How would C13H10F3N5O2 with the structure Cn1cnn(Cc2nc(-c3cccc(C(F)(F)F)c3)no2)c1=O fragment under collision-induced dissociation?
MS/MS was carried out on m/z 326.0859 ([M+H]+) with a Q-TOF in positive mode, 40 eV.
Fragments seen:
Strong: 112.051
Medium: 172.038	100.051 [C3H6N3O+]
CCS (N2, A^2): 168.8
